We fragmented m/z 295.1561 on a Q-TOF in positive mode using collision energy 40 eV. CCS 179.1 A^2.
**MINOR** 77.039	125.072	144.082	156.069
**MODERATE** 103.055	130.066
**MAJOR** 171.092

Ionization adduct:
[M+H]+
State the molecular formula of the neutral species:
C17H18N4O
Which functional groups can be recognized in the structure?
alcohol; benzene ring; pyridine; pyrazole
Structure, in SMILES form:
Cc1nn(-c2ccccc2)cc1CNc1cnccc1CO
